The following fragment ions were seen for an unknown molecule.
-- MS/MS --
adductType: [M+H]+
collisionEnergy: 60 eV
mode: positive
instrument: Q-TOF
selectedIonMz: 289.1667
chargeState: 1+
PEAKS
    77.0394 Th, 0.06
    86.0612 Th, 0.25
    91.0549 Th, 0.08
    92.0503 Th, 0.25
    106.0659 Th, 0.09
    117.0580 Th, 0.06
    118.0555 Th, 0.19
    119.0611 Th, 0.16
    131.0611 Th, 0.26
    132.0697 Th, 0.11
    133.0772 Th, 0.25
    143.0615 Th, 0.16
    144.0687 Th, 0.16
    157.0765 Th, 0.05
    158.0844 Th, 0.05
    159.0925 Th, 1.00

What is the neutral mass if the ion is [M+H]+? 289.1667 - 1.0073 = 288.1594 Da.
Of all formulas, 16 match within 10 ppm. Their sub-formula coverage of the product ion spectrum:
C15H20N4O2 +2.8 ppm, 94%
C8H17FN10O +8.1 ppm, 92%
C10H18F2N8 -9.8 ppm, 41%
Top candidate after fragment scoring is C15H20N4O2 at +2.8 ppm with RDBE 8.
Proposed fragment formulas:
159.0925 C10H11N2+, loss of C5H10N2O2
144.0687 C9H8N2+, loss of C6H13N2O2
133.0772 C8H9N2+, loss of C7H12N2O2
131.0611 C8H7N2+, loss of C7H14N2O2
86.0612 C4H8NO+, loss of C11H13N3O
Parts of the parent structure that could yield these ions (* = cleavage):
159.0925 *C(C)c1nc2ccccc2n1C
133.0772 *c1nc2ccccc2n1C
131.0611 *c1nc2ccccc2n1C
86.0612 *C1COCCN1
The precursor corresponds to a C15H20N4O2 species with structure CC(NC(=O)C1COCCN1)c1nc2ccccc2n1C.
Stereochemistry: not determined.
